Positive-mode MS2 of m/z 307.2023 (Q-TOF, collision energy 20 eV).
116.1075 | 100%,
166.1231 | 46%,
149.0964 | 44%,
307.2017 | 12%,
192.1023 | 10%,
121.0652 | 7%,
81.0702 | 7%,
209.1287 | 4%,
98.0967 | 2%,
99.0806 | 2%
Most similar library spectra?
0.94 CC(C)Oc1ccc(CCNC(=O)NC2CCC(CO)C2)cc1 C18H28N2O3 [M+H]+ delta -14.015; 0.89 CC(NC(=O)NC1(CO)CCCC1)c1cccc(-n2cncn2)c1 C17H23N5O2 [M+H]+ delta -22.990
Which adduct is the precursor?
[M+H]+
Which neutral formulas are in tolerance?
C14H27FN2O4 (-1.5 ppm), C17H26N2O3 (+2.2 ppm), C10H23FN8O2 (+7.3 ppm); 14 CHNOPSFCl formulas within 10 ppm
Molecular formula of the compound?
C17H26N2O3
Annotated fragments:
209.1287 C11H17N2O2+; 192.1023 C11H14NO2+; 166.1231 C10H16NO+; 149.0964 C10H13O+; 121.0652 C8H9O+; 116.1075 C6H14NO+; 81.0702 C6H9+
Connectivity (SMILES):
CCOc1ccccc1CCNC(=O)NC1(CO)CCCC1
